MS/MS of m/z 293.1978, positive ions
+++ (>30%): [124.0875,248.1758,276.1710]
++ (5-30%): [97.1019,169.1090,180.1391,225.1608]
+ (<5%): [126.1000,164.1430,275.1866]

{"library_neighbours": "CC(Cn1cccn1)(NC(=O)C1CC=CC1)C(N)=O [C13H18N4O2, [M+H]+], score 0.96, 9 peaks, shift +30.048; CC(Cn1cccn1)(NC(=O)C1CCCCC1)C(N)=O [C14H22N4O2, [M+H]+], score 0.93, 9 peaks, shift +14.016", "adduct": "[M+H]+", "candidate_formulas": "C8H24N10S (-0.3 ppm), C12H25FN4O3 (-1.9 ppm), C15H24N4O2 (+2.0 ppm), C13H29N2O3P (-3.6 ppm), C12H28N4O2S (-9.5 ppm); 10 CHNOPSFCl formulas within 10 ppm", "formula": "C15H24N4O2", "neutral_losses": "H3N (ammonia) to 276.1710, CH3NO (formamide (or NH3 + CO)) to 248.1758", "smiles": "c1ccnn1CC(C)(NC(=O)C1CCCCCC1)C(N)=O", "instrument": "Bruker timsTOF Pro 2", "collision_energy": "20 eV", "ccs": "169.3"}
